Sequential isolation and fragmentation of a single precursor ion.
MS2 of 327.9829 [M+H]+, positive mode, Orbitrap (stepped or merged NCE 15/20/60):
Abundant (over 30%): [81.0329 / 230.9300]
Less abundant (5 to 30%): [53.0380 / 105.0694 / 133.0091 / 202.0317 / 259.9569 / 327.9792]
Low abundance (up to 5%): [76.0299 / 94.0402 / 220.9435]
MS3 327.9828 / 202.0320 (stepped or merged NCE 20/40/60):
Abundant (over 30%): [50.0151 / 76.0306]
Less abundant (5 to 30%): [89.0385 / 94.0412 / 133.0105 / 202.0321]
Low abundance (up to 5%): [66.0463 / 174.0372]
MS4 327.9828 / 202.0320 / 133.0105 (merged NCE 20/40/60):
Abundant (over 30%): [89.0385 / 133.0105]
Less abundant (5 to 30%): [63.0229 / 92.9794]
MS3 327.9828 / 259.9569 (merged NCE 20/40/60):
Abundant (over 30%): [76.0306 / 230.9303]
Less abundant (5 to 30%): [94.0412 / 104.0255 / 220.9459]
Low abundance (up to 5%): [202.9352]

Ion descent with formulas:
C12H11INO2+, minus C4H4O gives C8H7INO+
FORMULA	C12H10INO2
SMILES	O=C(NCc1ccco1)c1ccc(I)cc1
